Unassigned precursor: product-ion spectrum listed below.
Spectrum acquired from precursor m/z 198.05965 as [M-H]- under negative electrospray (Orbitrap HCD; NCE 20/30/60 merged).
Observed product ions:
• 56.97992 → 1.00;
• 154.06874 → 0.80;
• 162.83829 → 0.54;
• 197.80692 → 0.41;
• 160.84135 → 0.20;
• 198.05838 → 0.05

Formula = C9H13NO2S
Smiles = CC(C)(C)Cc1ncc(C(=O)O)s1
